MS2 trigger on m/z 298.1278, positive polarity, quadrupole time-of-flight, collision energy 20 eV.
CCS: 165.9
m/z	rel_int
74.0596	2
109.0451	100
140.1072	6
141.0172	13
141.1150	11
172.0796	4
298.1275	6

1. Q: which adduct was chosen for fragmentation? [M+H]+
2. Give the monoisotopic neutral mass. 297.1199
3. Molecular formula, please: C15H20FNO2S
4. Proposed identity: N-cyclopentyl-2-[(4-fluorophenyl)methanesulfinyl]propanamide
5. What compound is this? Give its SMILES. c1(F)ccc(CS(=O)C(C)C(=O)NC2CCCC2)cc1
